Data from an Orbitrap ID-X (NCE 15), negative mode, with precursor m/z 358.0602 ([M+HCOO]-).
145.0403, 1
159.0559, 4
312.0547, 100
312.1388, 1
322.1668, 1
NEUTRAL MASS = 313.0618
FORMULA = C16H12ClN3O2
